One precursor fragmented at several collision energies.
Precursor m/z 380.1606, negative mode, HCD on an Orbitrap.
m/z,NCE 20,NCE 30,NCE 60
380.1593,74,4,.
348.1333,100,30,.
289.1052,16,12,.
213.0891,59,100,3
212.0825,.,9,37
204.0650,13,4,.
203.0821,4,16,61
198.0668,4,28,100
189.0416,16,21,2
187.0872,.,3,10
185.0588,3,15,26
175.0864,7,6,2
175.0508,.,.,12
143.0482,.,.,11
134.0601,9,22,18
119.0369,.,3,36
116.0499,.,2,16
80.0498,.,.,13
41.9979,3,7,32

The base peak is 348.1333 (C20H18N3O3-) when the collision energy is low and 198.0668 (C11H8N3O-) when it is high.
1. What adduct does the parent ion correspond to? [M-H]-
2. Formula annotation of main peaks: 348.1333 C20H18N3O3-, 289.1052 C14H15N3O4-, 212.0825 C12H10N3O-, 204.0650 C11H10NO3-, 203.0821 C11H11N2O2-, 198.0668 C11H8N3O-, 189.0416 C10H7NO3-, 185.0588 C10H7N3O-
3. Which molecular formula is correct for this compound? C21H23N3O4
4. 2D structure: COC(=O)C(Cc1ccccc1)NC(=O)c1cc(C(C)C)nc2onc(C)c12
5. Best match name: EiM08-20111
